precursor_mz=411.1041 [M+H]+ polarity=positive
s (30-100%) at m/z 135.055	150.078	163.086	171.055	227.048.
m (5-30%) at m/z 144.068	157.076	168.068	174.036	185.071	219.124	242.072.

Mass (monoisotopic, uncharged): 410.0970
Which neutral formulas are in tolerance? C18H22N2O5S2 (-0.5 ppm), C15H21Cl2F5N2O (+4.2 ppm), C15H15FN6O7 (-4.4 ppm), C19H10N10O2 (-4.9 ppm), C17H27ClO5S2 (-4.9 ppm); 120 CHNOPSFCl formulas within 5 ppm
What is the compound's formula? C18H22N2O5S2
SMILES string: COc1ccc(N2CCCS2(=O)=O)cc1NS(=O)(=O)c1ccc(C)cc1C
MS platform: Orbitrap ID-X
Collision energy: NCE 60
